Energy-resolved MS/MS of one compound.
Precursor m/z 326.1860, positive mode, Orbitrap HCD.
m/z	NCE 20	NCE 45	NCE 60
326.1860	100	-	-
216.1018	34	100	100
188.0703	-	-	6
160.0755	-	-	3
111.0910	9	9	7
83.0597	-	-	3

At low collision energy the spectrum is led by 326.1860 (C19H24N3O2+); at high energy, 216.1018 (C13H14NO2+) takes over.
ADDUCT: [M+H-H2O]+
FRAGMENTS: 216.1018 C13H14NO2+
FORMULA: C19H25N3O3
SMILES: CCOC(=O)C1=C(C)NC2=C(C(=O)CCC2)C1c1cnn(CC)c1C
